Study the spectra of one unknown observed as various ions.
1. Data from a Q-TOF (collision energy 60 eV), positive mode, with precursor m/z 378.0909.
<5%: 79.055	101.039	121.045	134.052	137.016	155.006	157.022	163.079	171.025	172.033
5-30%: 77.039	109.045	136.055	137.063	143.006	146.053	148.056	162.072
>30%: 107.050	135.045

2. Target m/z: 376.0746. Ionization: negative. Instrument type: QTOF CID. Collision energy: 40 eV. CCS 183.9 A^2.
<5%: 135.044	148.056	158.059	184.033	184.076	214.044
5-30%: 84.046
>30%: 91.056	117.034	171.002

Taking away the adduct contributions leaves 377.0836 from 378.0909 as [M+H]+, 377.0819 from 376.0746 as [M-H]-.
Formula	C19H17ClFNO4
Fragments	from the [M+H]+ precursor, 162.072 C10H9FN+, 148.056 C9H7FN+, 143.006 C7H5ClF+, 136.055 C8H7FN+, 107.050 C7H7O+
Name	4-{2-[2-(2-chloro-4-fluorophenyl)morpholin-4-yl]-2-oxoethyl}benzoic acid
Smiles	O=C(O)c1ccc(CC(=O)N2CCOC(c3ccc(F)cc3Cl)C2)cc1
